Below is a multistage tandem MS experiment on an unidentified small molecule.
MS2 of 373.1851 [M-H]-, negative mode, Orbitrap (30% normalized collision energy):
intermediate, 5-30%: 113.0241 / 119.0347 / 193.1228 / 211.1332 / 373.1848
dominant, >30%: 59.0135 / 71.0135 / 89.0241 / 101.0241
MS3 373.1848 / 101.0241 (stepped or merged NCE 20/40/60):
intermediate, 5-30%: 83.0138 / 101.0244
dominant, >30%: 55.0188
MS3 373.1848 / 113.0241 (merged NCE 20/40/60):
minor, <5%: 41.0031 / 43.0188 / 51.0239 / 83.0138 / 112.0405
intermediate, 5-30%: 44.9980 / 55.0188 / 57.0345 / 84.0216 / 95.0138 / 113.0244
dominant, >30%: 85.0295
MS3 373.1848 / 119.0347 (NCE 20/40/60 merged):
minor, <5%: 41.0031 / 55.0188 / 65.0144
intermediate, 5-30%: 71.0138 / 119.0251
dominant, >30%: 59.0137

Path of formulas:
C18H29O8-, minus C14H24O5 gives C4H5O3-
C18H29O8-, minus C13H24O5 gives C5H5O3-
C18H29O8-, minus C14H22O4 gives C4H7O4-
Formula	C18H30O8
Class	Fatty acyl glycosides
Smiles	CCC=CCC1C(CC(=O)O)CCC1OC1OC(CO)C(O)C(O)C1O
